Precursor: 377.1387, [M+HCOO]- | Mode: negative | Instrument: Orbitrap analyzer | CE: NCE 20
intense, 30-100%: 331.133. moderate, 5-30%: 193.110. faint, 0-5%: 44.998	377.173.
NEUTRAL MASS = 332.1404
FORMULA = C17H21ClN4O
GROUPS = amide, tertiary amine, benzene ring, pyrrolidine, pyrazole, aryl chloride
SMILES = C1CC(c2cc(C(=O)NCCc3ccc(Cl)cc3)n[nH]2)N(C)C1
